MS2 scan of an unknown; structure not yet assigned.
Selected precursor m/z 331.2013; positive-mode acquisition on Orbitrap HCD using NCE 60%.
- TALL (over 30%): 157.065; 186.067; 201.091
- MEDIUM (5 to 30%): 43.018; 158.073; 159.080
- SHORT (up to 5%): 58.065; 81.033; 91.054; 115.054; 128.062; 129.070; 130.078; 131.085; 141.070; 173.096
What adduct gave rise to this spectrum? [M+H]+. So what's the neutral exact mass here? 330.1943. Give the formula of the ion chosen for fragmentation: C19H27N2O3+. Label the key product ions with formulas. 201.091 C13H13O2+; 186.067 C12H10O2+; 157.065 C11H9O+. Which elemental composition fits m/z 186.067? C12H10O2+. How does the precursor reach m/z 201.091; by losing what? C6H14N2O. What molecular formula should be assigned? C19H26N2O3. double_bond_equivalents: 8. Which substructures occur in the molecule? alcohol, secondary amine, tertiary amine, benzene ring, morpholine, furan. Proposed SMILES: CC(O)c1ccc(-c2ccc(CNCCN3CCOCC3)o2)cc1.
